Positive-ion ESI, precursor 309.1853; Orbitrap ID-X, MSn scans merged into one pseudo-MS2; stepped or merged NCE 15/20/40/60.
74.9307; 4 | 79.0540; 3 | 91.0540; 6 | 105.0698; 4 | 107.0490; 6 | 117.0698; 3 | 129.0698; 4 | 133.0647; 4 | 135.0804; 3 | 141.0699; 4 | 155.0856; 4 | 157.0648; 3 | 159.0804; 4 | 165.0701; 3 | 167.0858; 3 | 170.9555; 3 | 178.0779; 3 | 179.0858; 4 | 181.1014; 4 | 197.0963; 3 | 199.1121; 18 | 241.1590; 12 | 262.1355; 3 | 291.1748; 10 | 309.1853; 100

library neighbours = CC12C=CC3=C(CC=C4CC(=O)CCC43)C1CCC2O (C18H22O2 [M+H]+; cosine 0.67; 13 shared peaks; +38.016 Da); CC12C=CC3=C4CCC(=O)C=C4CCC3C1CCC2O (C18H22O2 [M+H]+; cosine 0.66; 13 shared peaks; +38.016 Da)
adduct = [M+H]+
neutral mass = 308.1776
candidate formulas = C21H24O2 (+1.3 ppm), C16H27F3S (-1.7 ppm), C15H30Cl2N2 (-1.9 ppm), C16H25ClN4 (+4.1 ppm), C11H25FN6OS (-4.7 ppm); 11 CHNOPSFCl formulas within 5 ppm
formula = C21H24O2
fragments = 291.1748 C21H23O+; 241.1590 C17H21O+; 199.1121 C14H15O+
class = Lipids and lipid-like molecules > Steroids and steroid derivatives > Estrane steroids
groups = ketone; alcohol; alkyne; steroid-type tetracycle
smiles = C#CC1(O)CCC2C3CCC4=CC(=O)CCC4=C3C=CC21CC
name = Gestrinone
